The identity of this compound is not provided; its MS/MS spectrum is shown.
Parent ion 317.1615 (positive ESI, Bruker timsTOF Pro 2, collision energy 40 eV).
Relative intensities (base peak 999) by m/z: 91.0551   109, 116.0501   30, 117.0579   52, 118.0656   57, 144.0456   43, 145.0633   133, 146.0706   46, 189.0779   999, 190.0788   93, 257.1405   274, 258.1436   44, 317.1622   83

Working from [M+H]+: M = 317.1615 - 1.0073 = 316.1542 Da.
At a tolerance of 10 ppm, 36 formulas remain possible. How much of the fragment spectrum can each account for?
C8H22ClFN8O2 +1.3 ppm, 70%
C16H20N4O3 +2.2 ppm, 75%
C16H28O2S2 +3.6 ppm, 68%
Chosen: C16H20N4O3. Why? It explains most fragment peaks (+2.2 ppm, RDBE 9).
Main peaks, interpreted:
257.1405 C14H17N4O+, loss of acetic acid (C2H4O2)
189.0779 C9H9N4O+, loss of C7H12O2
91.0551 C7H7+, loss of C9H14N4O3
Identification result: 3,4-dimethyl-3-{[4-(1H-1,2,3-triazol-1-yl)phenyl]formamido}pentanoic acid (C16H20N4O3) with SMILES CC(C)C(C)(CC(=O)O)NC(=O)c1ccc(-n2ccnn2)cc1.
